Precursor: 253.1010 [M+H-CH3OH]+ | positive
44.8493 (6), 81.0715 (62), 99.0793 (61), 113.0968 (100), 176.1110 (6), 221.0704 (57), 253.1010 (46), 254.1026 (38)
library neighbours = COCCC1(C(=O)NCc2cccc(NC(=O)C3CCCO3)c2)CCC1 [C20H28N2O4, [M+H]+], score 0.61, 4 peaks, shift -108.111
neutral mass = 284.1195
formula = C13H20N2O3S
rdbe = 5
smiles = COCc1ncsc1C(=O)NC1CCCCC1OC
name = N-(2-methoxycyclohexyl)-4-(methoxymethyl)-1,3-thiazole-5-carboxamide
instrument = Bruker timsTOF Pro 2
collision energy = 20 eV
ccs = 150.0
